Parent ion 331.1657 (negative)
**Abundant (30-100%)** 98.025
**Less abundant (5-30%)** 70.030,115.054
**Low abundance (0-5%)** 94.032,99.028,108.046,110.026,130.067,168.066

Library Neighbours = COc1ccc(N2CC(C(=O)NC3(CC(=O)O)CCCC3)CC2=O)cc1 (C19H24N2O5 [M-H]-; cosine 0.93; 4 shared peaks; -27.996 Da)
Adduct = [M-H]-
Neutral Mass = 332.1736
Candidate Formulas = C12H25N6O3P (+1.2 ppm), C18H24N2O4 (-1.9 ppm), C18H30ClFS (-3.3 ppm), C19H20N6 (-5.9 ppm), C16H21FN6O (-9.4 ppm); 34 CHNOPSFCl formulas within 10 ppm
Formula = C18H24N2O4
Smiles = COCCN1CC(C(=O)NC2(CO)Cc3ccccc3C2)CC1=O
Name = N-[2-(hydroxymethyl)-2,3-dihydro-1H-inden-2-yl]-1-(2-methoxyethyl)-5-oxopyrrolidine-3-carboxamide
Instrument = Bruker timsTOF Pro 2
Collision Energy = 60 eV
Ccs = 185.9
